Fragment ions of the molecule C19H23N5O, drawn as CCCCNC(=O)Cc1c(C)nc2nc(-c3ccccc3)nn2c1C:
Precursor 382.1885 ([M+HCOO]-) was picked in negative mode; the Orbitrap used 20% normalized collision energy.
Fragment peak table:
m=44.998 i=34, m=61.988 i=3, m=237.113 i=100, m=336.182 i=82
